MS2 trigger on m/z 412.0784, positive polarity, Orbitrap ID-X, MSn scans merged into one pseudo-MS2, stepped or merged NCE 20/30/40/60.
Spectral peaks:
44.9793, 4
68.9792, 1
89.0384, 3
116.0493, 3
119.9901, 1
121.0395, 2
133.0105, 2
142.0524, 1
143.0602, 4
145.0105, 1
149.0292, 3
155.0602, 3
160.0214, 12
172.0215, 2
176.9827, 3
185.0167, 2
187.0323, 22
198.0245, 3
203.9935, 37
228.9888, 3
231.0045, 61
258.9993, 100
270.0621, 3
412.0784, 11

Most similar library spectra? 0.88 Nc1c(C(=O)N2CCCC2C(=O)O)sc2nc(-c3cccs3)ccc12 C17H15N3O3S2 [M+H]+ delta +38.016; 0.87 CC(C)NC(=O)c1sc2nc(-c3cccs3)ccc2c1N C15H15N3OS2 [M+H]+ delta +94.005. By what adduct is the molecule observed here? [M+H]+. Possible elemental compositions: C20H17N3O3S2 (0.0 ppm), C18H17ClF2N3O2P (-0.9 ppm), C20H9N7O4 (-1.2 ppm), C17H18NO9P (-1.9 ppm), C14H19ClF5NO3S (+4.1 ppm); 111 CHNOPSFCl formulas within 5 ppm. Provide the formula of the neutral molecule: C20H17N3O3S2. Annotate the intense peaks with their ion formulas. 258.9993 C12H7N2OS2+, 231.0045 C11H7N2S2+, 228.9888 C11H5N2S2+. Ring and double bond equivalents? 14. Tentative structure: COc1ccc(OC)c(NC(=O)c2sc3nc(-c4cccs4)ccc3c2N)c1.
